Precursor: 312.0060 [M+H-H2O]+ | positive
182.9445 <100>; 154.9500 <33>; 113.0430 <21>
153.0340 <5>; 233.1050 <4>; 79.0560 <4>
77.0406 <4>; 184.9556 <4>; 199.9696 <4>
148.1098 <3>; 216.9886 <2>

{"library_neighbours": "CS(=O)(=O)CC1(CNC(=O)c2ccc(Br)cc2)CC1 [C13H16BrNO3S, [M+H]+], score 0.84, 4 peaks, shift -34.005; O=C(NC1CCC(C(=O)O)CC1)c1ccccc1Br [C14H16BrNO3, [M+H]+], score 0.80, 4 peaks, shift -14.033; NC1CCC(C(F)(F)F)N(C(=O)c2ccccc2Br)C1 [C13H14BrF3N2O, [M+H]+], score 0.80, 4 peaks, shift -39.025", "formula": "C13H16BrNO2S", "smiles": "c1(C(=O)NCC2(O)CCSCC2)ccccc1Br", "instrument": "Bruker timsTOF Pro 2", "collision_energy": "stepped 20/40/60 eV", "ccs": "164.3"}
